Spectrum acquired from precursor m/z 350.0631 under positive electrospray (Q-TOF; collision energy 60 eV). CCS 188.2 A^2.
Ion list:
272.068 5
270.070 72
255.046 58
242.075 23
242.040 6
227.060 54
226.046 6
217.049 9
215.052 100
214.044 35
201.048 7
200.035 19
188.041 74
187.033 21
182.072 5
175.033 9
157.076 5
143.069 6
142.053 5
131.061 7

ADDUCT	[M+H]+
FORMULA	C15H15N3O3S2
GROUPS	amide; benzene ring; imidazole; thiazole
SMILES	CC(C(=O)Nc1ccc(-c2cn3ccsc3n2)cc1)S(C)(=O)=O
